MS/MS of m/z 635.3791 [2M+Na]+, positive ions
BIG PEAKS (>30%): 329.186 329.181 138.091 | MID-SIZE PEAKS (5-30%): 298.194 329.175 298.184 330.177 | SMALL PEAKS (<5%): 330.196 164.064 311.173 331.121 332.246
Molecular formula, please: C17H26N2O3
In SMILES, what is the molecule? COc1ccc(C)cc1C(C)NC(=O)N1CCCC1(C)CO
Instrument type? Bruker timsTOF Pro 2
Energy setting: 40 eV
CCS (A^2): 245.7
